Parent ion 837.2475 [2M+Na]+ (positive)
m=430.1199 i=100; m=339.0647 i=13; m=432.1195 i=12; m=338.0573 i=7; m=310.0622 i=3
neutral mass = 407.1304
formula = C22H21N3O3S
smiles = COc1cc(CNC(=O)Cc2cn3ccsc3n2)ccc1OCc1ccccc1
name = N-{[4-(benzyloxy)-3-methoxyphenyl]methyl}-2-{imidazo[2,1-b][1,3]thiazol-6-yl}acetamide
instrument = Bruker timsTOF Pro 2
collision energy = stepped 20/40/60 eV
ccs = 277.6
